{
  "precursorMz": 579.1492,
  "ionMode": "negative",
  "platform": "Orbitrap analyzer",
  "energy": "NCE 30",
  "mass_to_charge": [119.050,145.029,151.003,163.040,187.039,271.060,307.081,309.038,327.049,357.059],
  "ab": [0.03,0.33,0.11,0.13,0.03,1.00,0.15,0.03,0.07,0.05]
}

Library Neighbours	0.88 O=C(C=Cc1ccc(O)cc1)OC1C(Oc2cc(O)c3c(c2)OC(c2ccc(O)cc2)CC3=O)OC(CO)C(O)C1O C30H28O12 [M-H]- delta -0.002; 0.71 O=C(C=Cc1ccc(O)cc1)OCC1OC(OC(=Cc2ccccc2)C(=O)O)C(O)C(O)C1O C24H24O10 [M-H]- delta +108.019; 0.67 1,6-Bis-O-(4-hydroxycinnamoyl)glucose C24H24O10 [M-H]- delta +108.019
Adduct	[M-H]-
Candidate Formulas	C24H26F2N6O7S (+2.2 ppm), C30H28O12 (-2.8 ppm), C15H29F5N6O10S (-3.7 ppm), C25H31F3O10S (-4.4 ppm); 410 CHNOPSFCl formulas within 5 ppm
Formula	C30H28O12
Class	Phenylpropanoids and polyketides > Flavonoids > Flavonoid glycosides
Np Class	Shikimates and Phenylpropanoids; Flavonoids; Flavanones
Smiles	O=C(C=Cc1ccc(O)cc1)OC1C(O)C(CO)OC(Oc2cc(O)c3c(c2)OC(c2ccc(O)cc2)CC3=O)C1O
Name	7-[3-O-(4-Hydroxycinnamoyl)-beta-D-glucopyranosyloxy]-4',5-dihydroxyflavanone
Main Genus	Mabea
